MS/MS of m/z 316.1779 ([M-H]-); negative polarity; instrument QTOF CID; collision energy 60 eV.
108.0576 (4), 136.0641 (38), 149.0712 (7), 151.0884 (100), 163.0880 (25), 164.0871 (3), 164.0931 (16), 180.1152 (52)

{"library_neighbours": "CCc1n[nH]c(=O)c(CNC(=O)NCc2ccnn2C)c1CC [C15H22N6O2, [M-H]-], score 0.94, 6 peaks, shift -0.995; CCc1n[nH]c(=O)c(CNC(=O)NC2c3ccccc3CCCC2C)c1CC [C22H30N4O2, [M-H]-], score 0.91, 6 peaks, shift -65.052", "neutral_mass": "317.1852", "candidate_formulas": "C16H23N5O2 (0.0 ppm), C13H27ClF3N3 (+1.9 ppm), C11H24ClN9 (+2.7 ppm), C15H27NO6 (+4.2 ppm), C15H28ClN3O2 (-5.8 ppm); 14 CHNOPSFCl formulas within 10 ppm", "formula": "C16H23N5O2", "name": "1-[(5,6-diethyl-3-oxo-2,3-dihydropyridazin-4-yl)methyl]-3-[2-(1H-pyrrol-1-yl)ethyl]urea", "smiles": "CCc1n[nH]c(=O)c(CNC(=O)NCCn2cccc2)c1CC"}
